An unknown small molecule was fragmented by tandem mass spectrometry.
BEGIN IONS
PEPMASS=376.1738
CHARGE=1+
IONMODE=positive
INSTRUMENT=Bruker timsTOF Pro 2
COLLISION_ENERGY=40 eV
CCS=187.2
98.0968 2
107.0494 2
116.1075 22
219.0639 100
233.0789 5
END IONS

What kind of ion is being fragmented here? [M+H]+
Anyone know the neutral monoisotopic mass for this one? 375.1657
What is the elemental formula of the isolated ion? C18H25F3NO4+
Name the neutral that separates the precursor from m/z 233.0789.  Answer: C7H13NO2
Neutral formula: C18H24F3NO4
Report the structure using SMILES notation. COc1cc(CCC(=O)N2CC(C)OCC2C)ccc1OCC(F)(F)F
